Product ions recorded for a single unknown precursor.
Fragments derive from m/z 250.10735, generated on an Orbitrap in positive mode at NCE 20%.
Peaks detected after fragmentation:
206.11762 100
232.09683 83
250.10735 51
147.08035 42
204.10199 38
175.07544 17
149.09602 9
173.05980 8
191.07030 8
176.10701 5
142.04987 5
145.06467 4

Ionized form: [M+H]+. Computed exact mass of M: 249.1001. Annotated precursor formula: C13H16NO4+. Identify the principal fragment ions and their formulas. 232.09683 C13H14NO3+; 206.11762 C12H16NO2+; 204.10199 C12H14NO2+; 175.07544 C11H11O2+; 147.08035 C10H11O+. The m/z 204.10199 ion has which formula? C12H14NO2+. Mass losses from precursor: H2O (water) to 232.09683; CO2 (carbon dioxide) to 206.11762; CH2O2 (formic acid (or H2O + CO)) to 204.10199. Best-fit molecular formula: C13H15NO4. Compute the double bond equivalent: 7. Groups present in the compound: carboxylic acid; lactam; methoxy; benzene ring. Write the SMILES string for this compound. COc1ccc(C2C(C(=O)O)CC(=O)N2C)cc1.
